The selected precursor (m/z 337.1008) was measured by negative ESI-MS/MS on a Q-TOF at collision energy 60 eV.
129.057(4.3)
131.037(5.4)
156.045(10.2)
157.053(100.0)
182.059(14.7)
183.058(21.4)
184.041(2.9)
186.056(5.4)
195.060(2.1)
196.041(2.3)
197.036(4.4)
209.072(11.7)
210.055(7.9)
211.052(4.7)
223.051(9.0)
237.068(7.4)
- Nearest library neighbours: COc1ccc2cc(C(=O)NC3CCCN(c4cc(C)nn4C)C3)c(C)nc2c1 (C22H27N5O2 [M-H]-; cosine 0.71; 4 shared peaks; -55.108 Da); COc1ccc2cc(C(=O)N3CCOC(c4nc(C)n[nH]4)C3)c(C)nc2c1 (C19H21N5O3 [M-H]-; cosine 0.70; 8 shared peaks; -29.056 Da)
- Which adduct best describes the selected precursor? [M-H]-
- Exact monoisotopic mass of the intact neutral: 338.1078
- Candidate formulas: C16H16F2N2O4 (+0.8 ppm), C21H19ClO2 (+2.1 ppm), C14H16ClFN6O (+6.7 ppm), C17H23O3PS (-7.3 ppm), C15H24Cl2O4 (+8.6 ppm); 82 CHNOPSFCl formulas within 10 ppm
- Formula: C16H16F2N2O4
- Exercise: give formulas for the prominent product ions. 209.072 C13H9N2O-, 182.059 C12H8NO-, 157.053 C10H7NO-
- Functional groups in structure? carboxylic acid; amide; methoxy; benzene ring; pyridine
- Proposed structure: C(F)(F)CC(NC(=O)c1cc2ccc(OC)cc2nc1C)C(=O)O
